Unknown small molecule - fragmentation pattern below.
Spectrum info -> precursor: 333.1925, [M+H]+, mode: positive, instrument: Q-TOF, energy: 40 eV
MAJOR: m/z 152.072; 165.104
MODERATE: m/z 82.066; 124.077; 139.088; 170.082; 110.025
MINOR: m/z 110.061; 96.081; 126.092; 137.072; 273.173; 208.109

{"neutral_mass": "332.1848", "precursor_ion": "C17H25N4O3+", "fragments": "165.104 C9H13N2O+, 152.072 C8H10NO2+, 139.088 C7H11N2O+, 124.077 C7H10NO+, 110.061 C6H8NO+, 110.025 C5H4NO2+, 82.066 C5H8N+", "formula": "C17H24N4O3", "rdbe": "8", "groups": "amide, piperidine", "smiles": "Cc1nnc(C2CCCN(C(=O)c3nc(C(C)C)oc3C)C2C)o1"}
